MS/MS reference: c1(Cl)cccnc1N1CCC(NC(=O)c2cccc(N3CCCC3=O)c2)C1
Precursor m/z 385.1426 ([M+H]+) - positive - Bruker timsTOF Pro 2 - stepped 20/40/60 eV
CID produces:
104.050   6 [C7H6N+] / 111.995   4 [C5H3ClN+] / 115.055   6 [C9H7+] / 132.045   9 [C8H6NO+] / 132.081   6 [C9H10N+] / 141.022   12 [C6H6ClN2+] / 160.076   63 [C10H10NO+] / 166.030   2 / 181.053   15 [C9H10ClN2+] / 188.071   99 [C11H10NO2+] / 199.064   3 / 385.144   100 [C20H22ClN4O2+]
